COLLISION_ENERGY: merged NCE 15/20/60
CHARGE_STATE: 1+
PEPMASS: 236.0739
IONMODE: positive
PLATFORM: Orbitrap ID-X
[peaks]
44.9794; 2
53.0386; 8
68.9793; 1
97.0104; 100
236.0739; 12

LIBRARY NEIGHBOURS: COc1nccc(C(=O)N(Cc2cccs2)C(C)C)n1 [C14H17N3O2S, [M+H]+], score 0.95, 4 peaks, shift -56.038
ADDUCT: [M+H]+
FORMULA: C12H13NO2S
FRAGMENTS: 97.0104 C5H5S+
SMILES: Cc1cc(C(=O)O)c(C)n1Cc1cccs1
